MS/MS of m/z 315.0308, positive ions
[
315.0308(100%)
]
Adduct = [M+H]+
Formula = C14H7ClF4N2
Instrument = Orbitrap ID-X
Collision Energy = NCE 20
